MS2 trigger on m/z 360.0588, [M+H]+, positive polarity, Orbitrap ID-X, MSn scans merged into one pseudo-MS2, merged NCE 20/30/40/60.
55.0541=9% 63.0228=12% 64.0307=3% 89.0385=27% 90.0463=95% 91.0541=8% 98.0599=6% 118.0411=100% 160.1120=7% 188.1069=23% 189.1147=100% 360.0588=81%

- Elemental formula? C18H18BrNO2
- Assigned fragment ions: 189.1147 C12H15NO+; 188.1069 C12H14NO+; 118.0411 C8H6O+; 91.0541 C7H7+; 90.0463 C7H6+; 89.0385 C7H5+; 63.0228 C5H3+; 55.0541 C4H7+
- What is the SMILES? c1(OCc2ccc(C(=O)N3CCCC3)cc2)ccc(Br)cc1
